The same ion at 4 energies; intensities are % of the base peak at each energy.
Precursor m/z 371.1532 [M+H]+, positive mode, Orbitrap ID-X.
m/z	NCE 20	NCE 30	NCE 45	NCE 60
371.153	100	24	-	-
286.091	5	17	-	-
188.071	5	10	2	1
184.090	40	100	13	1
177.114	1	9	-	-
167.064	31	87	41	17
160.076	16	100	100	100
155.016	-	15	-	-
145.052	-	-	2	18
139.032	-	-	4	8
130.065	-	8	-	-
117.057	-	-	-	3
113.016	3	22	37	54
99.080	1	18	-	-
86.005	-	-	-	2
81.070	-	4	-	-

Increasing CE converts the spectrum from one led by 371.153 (C19H23N4O2S+) to one led by 160.076 (C10H10NO+).
Which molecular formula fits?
C19H22N4O2S
Connectivity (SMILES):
c1[nH]c2ccc(OC)cc2c1CC(=O)NC1CCN(c2nccs2)CC1
Which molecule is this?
2-(5-methoxy-1H-indol-3-yl)-N-[1-(1,3-thiazol-2-yl)piperidin-4-yl]acetamide
